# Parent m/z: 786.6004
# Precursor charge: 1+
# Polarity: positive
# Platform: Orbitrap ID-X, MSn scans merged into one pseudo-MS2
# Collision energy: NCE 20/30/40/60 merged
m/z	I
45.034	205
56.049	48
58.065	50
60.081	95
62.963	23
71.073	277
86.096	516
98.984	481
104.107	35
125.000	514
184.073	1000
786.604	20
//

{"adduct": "[M]+", "formula": "C44H85NO8P+", "diagnostic_ions": "184.073 = phosphocholine head group; 104.107 = choline; 60.081 = protonated trimethylamine; 58.065 = dimethyliminium", "class": "Lipids and lipid-like molecules / Glycerophospholipids", "groups": "ester; quaternary ammonium; phosphate; long alkyl chain", "smiles": "CCCCCCCCC=CCCCCCCCC(=O)OCC(COP(=O)(O)OCC[N+](C)(C)C)OC(=O)CCCCCCCC=CCCCCCCCC"}
